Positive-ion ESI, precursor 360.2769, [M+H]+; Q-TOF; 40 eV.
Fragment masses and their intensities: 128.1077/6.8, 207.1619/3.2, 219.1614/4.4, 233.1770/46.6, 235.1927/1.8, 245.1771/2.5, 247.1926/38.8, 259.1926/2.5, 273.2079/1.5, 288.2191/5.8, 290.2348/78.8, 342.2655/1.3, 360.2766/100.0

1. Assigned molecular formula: C20H33N5O
2. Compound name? 1-{4-[4-(3,3-dimethylpiperidin-1-yl)pyrimidin-2-yl]-1,4-diazepan-1-yl}-2-methylpropan-1-one
3. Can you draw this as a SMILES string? CC(C)C(=O)N1CCCN(c2nccc(N3CCCC(C)(C)C3)n2)CC1
